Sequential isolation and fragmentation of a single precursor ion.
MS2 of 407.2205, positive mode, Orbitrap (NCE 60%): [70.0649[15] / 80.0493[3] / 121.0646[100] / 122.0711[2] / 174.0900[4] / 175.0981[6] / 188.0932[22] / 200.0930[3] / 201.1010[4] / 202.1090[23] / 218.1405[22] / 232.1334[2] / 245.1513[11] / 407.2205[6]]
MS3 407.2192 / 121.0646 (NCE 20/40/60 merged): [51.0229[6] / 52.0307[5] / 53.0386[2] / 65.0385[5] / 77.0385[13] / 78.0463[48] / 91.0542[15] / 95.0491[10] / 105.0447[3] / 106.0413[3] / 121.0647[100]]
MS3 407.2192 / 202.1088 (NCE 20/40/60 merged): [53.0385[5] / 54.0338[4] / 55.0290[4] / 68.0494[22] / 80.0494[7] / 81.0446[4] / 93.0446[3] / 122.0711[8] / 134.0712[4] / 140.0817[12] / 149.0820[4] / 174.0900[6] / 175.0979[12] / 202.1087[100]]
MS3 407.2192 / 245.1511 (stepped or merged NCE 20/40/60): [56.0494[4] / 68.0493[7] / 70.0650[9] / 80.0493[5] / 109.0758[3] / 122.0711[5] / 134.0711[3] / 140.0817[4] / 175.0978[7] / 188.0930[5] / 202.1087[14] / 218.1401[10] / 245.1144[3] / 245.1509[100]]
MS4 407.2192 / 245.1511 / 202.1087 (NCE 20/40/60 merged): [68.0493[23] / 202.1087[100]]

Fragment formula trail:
C22H27N6O2+, minus C14H18N6O gives C8H9O+
C22H27N6O2+, minus C12H15NO2 gives C10H12N5+
C22H27N6O2+, minus C10H10O2 gives C12H17N6+, minus C2H5N gives C10H12N5+
How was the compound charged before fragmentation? [M+H]+
From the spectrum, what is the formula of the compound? C22H26N6O2
Best-matching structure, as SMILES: COc1ccc(CCC(=O)N2CCN(c3cnn4c(C5CC5)nnc4c3)CC2)cc1
Identified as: 1-(4-{3-CYCLOPROPYL-[1,2,4]TRIAZOLO[4,3-B]PYRIDAZIN-7-YL}PIPERAZIN-1-YL)-3-(4-METHOXYPHENYL)PROPAN-1-ONE
